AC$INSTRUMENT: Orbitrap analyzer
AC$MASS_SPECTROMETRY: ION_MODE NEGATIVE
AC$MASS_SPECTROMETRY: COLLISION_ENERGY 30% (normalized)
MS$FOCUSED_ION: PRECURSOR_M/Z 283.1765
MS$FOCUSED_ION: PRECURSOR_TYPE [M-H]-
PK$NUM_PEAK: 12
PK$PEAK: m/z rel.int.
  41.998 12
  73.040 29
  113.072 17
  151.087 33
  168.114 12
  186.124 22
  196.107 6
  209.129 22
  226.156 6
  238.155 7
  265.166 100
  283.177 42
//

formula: C13H24N4O3
fragments: 265.166 C13H21N4O2-; 209.129 C11H17N2O2-; 186.124 C8H16N3O2-; 151.087 C8H11N2O-; 73.040 C2H5N2O-
diagnostic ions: 41.998 = cyanate
smiles: CC(C)CC(NC(=O)C1CCCN1)C(=O)NCC(N)=O
name: Melanostatin
reported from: Streptomyces clavifer
